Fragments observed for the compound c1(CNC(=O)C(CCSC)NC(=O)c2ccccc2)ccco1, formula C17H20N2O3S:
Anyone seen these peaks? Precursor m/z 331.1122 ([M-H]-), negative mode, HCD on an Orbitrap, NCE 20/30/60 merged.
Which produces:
46.995 (100), 331.110 (63), 96.045 (59), 283.107 (56), 160.076 (32), 41.998 (19), 120.044 (12), 203.081 (10)
